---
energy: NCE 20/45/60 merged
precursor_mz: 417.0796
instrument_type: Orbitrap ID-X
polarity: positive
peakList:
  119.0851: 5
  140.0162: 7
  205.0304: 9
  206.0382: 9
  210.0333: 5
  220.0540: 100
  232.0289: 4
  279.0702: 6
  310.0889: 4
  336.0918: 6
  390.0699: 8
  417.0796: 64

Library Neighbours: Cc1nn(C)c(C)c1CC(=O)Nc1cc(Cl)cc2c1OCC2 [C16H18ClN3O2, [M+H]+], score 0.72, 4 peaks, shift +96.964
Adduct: [M+H]+
Candidate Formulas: C17H16N6O3S2 (-0.5 ppm), C13H21O13P (+0.8 ppm), C15H18FN4O5PS (+0.9 ppm), C14H17N4O9P (-2.4 ppm), C11H21ClN6O5S2 (+4.8 ppm); 143 CHNOPSFCl formulas within 5 ppm
Formula: C17H16N6O3S2
Class: Amines
Smiles: CN1C(=O)c2sccc2N(C)c2nc(Nc3ccc(S(N)(=O)=O)cc3)ncc21
Name: XMU-MP-1
